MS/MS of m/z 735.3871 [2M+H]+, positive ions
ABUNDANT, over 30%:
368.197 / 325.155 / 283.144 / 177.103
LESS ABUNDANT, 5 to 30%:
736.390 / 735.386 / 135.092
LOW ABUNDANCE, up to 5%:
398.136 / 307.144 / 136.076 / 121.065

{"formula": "C21H25N3O3", "smiles": "COc1cccc(CC(=O)N2CCc3ccc(NC(=O)CC(C)N)cc32)c1", "instrument": "Bruker timsTOF Pro 2", "collision_energy": "stepped 20/40/60 eV", "ccs": "268.2"}
